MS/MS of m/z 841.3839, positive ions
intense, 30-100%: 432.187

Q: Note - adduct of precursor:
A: [2M+Na]+
Q: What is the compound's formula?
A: C21H26F3N3O2
Q: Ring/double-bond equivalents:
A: 9
Q: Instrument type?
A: Bruker timsTOF Pro 2
Q: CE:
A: 20/40/60 eV combined
Q: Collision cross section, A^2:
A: 283.6
